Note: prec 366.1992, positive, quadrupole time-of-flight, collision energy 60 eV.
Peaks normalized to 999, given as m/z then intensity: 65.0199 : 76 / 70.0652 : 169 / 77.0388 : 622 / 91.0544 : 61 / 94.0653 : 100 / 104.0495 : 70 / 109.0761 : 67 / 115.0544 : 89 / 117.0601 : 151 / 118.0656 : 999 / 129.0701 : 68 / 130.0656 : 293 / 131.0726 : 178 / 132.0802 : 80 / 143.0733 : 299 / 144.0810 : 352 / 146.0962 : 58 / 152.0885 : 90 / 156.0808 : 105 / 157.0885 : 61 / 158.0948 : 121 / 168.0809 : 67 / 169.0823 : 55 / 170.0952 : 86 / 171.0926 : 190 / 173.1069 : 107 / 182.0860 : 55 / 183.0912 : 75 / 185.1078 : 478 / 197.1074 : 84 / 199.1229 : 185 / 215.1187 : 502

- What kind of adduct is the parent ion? [M+H]+
- Predicted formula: C19H25F2N3O2
- Detected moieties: tertiary amine, benzene ring, morpholine, pyrazole
- Structure, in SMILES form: Cc1nn(-c2ccccc2)c(C)c1C1COCCN1CCOCC(F)F
